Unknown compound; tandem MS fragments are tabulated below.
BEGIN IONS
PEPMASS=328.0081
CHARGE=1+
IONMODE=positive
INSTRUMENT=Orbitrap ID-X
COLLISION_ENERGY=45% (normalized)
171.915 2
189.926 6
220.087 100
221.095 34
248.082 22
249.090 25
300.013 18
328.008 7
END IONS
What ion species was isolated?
[M+H]+
Loss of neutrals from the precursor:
CO (carbon monoxide) to 300.013; Br (a bromine radical) to 249.090; BrH (hydrogen bromide) to 248.082
What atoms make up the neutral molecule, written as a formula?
C15H10BrN3O
What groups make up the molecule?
lactam, benzene ring, pyridine, indole, aryl bromide
Inferred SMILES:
N1C(=O)Cc2c([nH]c3ccc(Br)cc23)-c2ncccc21
Chemical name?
1-Azakenpaullone
